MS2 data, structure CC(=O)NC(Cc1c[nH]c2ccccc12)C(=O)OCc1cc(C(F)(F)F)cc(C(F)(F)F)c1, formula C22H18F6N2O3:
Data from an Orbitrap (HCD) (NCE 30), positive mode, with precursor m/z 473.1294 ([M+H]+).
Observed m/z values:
strong (>30%): 159.092 [C10H11N2+] 201.102 [C12H13N2O+]
medium (5-30%): 130.065 [C9H8N+] 143.073 [C10H9N+] 187.063 [C11H9NO2+] 187.087 [C11H11N2O+] 227.029 414.091 [C20H14F6NO2+]
